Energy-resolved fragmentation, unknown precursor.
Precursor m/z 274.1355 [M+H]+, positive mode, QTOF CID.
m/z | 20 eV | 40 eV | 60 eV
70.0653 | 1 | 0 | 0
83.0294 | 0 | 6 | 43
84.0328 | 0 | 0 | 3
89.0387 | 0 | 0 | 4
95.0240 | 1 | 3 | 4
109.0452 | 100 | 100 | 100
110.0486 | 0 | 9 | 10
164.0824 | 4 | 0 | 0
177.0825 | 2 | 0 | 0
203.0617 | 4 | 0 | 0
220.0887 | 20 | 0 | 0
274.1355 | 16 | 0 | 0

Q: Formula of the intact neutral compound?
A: C15H16FN3O
Q: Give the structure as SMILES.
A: O=C(c1cc[nH]n1)N(Cc1ccccc1F)C1CCC1
